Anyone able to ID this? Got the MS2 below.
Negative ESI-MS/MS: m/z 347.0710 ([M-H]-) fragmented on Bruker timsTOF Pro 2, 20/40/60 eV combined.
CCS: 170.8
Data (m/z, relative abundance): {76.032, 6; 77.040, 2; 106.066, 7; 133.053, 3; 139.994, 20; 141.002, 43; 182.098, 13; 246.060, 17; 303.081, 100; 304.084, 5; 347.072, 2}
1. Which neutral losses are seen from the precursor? CO2 (carbon dioxide) to 303.081
2. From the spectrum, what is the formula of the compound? C16H16N2O5S
3. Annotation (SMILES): CNC(=O)c1ccc(S(=O)(=O)Nc2cccc(CC(=O)O)c2)cc1
